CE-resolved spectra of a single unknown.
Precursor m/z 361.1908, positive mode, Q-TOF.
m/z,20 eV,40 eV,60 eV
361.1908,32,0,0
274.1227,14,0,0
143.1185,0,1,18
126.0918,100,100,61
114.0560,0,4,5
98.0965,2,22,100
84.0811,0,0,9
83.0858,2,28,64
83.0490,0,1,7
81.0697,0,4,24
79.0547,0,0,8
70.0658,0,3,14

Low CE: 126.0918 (C7H12NO+) most intense. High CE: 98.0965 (C6H12N+) most intense.
ADDUCT	[M+H]+
FORMULA	C15H28N4O4S
SMILES	O=C(N1CCCCCC1)N1CCN(S(=O)(=O)N2CCOCC2)CC1
NAME	1-[4-(morpholine-4-sulfonyl)piperazine-1-carbonyl]azepane
